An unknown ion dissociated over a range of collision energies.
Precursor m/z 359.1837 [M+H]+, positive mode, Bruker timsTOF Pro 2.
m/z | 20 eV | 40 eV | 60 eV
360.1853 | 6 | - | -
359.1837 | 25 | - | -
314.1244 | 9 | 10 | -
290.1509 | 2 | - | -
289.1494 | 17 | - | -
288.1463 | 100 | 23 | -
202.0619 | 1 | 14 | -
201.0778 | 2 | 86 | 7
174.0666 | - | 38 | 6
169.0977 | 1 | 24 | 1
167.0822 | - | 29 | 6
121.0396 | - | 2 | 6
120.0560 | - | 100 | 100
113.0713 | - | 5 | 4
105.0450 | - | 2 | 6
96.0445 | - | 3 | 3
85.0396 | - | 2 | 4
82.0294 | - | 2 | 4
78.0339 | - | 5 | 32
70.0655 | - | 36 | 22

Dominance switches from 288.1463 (C14H18N5O2+) to 120.0560 (C6H6N3+) across the collision energy range.
1. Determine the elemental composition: C17H22N6O3
2. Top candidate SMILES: CCNC(=O)N1CCC(NC(=O)CCc2nc(-c3ccccn3)no2)C1
